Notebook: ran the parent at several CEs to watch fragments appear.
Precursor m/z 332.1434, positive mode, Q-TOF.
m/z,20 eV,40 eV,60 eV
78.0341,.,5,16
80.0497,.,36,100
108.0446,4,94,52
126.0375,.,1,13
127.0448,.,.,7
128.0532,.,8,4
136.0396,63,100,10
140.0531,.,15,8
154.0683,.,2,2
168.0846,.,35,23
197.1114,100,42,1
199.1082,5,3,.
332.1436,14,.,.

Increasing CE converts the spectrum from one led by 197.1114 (C10H17N2S+) to one led by 80.0497 (C5H6N+).
Precursor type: [M+H]+. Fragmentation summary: 197.1114 C10H17N2S+, 168.0846 C9H14NS+, 140.0531 C7H10NS+, 136.0396 C7H6NO2+, 126.0375 C6H8NS+, 108.0446 C6H6NO+, 80.0497 C5H6N+, 78.0341 C5H4N+. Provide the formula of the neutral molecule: C17H21N3O2S. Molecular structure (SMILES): c1ccn(CC(=O)N2CCCC(c3nc(C)c(C)s3)C2)c(=O)c1.
